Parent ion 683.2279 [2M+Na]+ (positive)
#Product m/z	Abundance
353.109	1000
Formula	C15H17F3N2O3
Instrument	Bruker timsTOF Pro 2
Collision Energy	20 eV
Ccs	245.1
